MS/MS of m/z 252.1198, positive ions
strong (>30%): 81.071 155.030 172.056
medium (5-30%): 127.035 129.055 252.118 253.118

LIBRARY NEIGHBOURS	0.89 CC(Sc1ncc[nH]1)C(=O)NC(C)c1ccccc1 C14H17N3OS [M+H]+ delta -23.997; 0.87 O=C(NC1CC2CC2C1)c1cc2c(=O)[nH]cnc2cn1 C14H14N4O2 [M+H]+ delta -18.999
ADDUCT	[M+H-CH3OH]+
FORMULA	C15H19F2NO2
PRECURSOR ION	C14H16F2NO+
SMILES	COC1CCC(NC(=O)c2cc(F)c(C)cc2F)CC1
INSTRUMENT	Bruker timsTOF Pro 2
COLLISION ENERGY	stepped 20/40 eV
